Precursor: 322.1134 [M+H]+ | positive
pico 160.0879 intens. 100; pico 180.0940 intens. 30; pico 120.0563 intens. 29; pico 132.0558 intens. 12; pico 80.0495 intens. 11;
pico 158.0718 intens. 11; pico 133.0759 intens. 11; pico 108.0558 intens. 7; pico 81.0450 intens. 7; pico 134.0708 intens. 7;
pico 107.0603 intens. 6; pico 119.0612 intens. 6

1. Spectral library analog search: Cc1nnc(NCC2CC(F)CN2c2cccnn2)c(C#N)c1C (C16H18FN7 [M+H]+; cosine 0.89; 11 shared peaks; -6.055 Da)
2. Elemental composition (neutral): C14H16FN5OS
3. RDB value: 9
4. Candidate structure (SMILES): C1(CNC(=O)Nc2ccsc2)CC(F)CN1c1cccnn1
5. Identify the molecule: 3-{[(2S,4S)-4-fluoro-1-(pyridazin-3-yl)pyrrolidin-2-yl]methyl}-1-(thiophen-3-yl)urea
6. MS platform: Bruker timsTOF Pro 2
7. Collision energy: 60 eV
8. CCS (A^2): 172.4
